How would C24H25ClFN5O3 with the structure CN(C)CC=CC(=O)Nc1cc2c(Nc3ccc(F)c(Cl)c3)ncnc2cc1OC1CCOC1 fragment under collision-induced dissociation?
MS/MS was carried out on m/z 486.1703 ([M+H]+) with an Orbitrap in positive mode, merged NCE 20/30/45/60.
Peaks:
{"masses": [82.0648, 84.0805, 94.0649, 112.0754, 133.1008, 198.0660, 298.0543, 305.0600, 328.0525, 343.0754, 371.0700, 486.1700],
 "heights": [464, 411, 299, 772, 68, 84, 97, 999, 70, 535, 517, 635]}
